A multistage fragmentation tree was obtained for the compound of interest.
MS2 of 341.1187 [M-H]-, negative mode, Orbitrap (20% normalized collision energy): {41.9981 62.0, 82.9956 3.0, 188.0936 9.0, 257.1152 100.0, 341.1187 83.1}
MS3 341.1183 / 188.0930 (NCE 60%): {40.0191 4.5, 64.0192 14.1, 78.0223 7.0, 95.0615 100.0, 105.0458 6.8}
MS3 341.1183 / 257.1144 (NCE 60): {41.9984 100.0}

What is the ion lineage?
C16H17N6OS-, minus C7H7NOS gives C9H10N5-
C16H17N6OS-, minus C4H4S gives C12H13N6O-
Question: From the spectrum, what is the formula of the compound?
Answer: C16H18N6OS
Question: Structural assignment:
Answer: Cc1cc(C)n(-c2ccc(NCCNC(=O)c3cccs3)nn2)n1
